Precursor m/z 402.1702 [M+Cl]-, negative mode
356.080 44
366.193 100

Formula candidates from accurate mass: C20H25N5O2 (-0.1 ppm), C20H33NOS2 (+1.2 ppm), C14H31Cl2N7 (-2.7 ppm); 17 CHNOPSFCl formulas within 5 ppm
Neutral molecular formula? C20H25N5O2
Main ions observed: 366.193 C20H24N5O2-
What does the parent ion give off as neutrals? ClH (hydrogen chloride) to 366.193
Structure, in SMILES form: CCn1cnnc1C1CCN(C(=O)Cc2c[nH]c3ccc(OC)cc23)CC1
Instrument: Orbitrap ID-X
Which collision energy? NCE 20
